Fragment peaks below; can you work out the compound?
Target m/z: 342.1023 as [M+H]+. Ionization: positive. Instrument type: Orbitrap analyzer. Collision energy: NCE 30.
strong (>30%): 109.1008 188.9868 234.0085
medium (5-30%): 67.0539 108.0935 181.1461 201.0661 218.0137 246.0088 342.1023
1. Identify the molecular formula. C17H21Cl2NO2
2. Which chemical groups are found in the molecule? amide; benzene ring; aryl chloride
3. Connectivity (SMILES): CC(Oc1ccc(Cl)cc1Cl)C(=O)NCCC1=CCCCC1
